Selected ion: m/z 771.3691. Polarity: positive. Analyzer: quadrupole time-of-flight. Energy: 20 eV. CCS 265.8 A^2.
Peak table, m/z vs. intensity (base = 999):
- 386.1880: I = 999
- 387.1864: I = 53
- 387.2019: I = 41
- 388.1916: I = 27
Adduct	[2M+H]+
Formula	C24H23N3O2
